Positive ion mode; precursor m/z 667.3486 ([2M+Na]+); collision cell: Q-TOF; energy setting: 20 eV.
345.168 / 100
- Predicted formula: C19H22N4O
